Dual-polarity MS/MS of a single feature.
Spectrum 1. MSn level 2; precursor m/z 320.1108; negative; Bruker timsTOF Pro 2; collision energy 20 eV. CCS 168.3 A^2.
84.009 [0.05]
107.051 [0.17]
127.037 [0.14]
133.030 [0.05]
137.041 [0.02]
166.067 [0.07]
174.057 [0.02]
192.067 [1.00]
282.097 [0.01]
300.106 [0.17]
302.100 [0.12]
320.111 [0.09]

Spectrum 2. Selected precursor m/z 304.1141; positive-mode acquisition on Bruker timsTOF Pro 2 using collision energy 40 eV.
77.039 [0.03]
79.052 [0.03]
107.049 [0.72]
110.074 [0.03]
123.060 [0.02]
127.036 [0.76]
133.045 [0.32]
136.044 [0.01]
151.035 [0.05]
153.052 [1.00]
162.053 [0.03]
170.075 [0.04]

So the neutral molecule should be 321.1181 from 320.1108 as [M-H]-; 321.1174 from 304.1141 as [M+H-H2O]+.
Question: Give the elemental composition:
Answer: C17H17F2NO3
Question: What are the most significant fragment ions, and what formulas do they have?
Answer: from the [M+H-H2O]+ precursor, 153.052 C9H7F2+, 151.035 C9H5F2+, 133.045 C9H6F+, 127.036 C7H5F2+, 107.049 C7H7O+
Question: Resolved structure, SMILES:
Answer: c1c(F)ccc(CC(O)CNC(=O)Cc2cccc(O)c2)c1F
